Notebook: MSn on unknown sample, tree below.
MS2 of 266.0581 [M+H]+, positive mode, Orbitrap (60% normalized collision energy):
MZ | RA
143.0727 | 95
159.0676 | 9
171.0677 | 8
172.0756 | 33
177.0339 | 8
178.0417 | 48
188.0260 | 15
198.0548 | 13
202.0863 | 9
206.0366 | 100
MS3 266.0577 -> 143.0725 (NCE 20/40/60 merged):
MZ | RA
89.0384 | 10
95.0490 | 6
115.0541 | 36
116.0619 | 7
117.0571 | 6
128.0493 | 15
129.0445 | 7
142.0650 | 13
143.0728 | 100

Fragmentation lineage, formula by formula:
C13H13ClNO3+ -(C3H4ClO3)-> C10H9N+
{"formula": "C13H12ClNO3", "smiles": "COC(=O)C(O)c1c(C)nc2ccccc2c1Cl"}
